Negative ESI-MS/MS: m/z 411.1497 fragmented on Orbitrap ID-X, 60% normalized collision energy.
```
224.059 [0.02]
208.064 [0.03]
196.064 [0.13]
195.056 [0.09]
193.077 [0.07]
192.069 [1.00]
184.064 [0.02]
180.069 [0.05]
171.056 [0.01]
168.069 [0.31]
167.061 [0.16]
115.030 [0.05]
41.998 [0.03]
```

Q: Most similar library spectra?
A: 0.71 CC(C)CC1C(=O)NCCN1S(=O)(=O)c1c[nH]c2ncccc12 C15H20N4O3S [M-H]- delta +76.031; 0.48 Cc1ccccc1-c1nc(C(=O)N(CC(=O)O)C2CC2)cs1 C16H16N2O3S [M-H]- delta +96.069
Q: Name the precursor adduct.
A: [M-H]-
Q: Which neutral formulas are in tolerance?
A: C21H24N4O3S (+0.2 ppm), C14H27ClFN6O3P (+3.6 ppm), C13H23ClF2N8O3 (+4.9 ppm); 79 CHNOPSFCl formulas within 5 ppm
Q: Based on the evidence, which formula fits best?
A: C21H24N4O3S
Q: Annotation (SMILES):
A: CN(CC(=O)NC1CCCC1)S(=O)(=O)c1ccc2nc(-c3ccccc3)[nH]c2c1
Q: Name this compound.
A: N-CYCLOPENTYL-2-(N-METHYL2-PHENYL-1H-1,3-BENZODIAZOLE-5-SULFONAMIDO)ACETAMIDE
